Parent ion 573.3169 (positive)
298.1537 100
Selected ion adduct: [2M+Na]+. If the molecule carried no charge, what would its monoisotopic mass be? 275.1634. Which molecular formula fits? C15H21N3O2. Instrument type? Bruker timsTOF Pro 2. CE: 60 eV. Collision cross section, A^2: 244.4.
